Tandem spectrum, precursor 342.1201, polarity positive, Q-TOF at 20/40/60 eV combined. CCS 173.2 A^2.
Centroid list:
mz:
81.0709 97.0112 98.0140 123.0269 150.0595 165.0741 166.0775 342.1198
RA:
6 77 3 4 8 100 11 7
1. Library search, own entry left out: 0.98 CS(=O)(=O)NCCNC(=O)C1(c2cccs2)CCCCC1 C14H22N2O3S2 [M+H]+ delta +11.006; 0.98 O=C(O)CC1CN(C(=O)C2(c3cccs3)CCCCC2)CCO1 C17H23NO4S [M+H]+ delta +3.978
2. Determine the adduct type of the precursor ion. [M+H]+
3. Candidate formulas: C16H23NO3S2 (+2.6 ppm), C14H14F3N5O2 (+8.4 ppm), C14H22F3NOS2 (+9.8 ppm); 61 CHNOPSFCl formulas within 10 ppm
4. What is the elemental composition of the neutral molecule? C16H23NO3S2
5. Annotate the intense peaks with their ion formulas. 165.0741 C10H13S+; 150.0595 C5H12NO2S+; 97.0112 C5H5S+
6. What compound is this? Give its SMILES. c1ccsc1C1(C(=O)N2CCC(S(C)(=O)=O)C2)CCCCC1
